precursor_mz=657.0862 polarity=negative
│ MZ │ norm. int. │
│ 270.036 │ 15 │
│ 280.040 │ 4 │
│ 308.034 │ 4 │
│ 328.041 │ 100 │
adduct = [2M-H]-
formula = C12H12FN3O5S
fragments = 328.041 C12H11FN3O5S-
instrument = Bruker timsTOF Pro 2
collision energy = 20 eV
ccs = 225.2
